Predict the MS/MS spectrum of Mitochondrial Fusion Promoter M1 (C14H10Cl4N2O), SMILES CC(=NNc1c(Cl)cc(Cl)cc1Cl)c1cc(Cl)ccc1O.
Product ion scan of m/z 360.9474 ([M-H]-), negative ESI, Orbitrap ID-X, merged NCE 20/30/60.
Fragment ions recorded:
strong (above 30% of base peak): m/z 151.9905 [C7H3ClNO-],193.9330 [C6H3Cl3N-],324.9695 [C14H8Cl3N2O-]
medium (5-30%): m/z 288.9926 [C14H7Cl2N2O-],360.9457 [C14H9Cl4N2O-]
